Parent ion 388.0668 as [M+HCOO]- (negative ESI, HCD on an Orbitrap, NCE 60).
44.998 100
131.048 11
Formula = C17H18BrN3
Precursor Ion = C18H19BrN3O2-
Smiles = CCCn1c(CNc2ccc(Br)cc2)nc2ccccc21
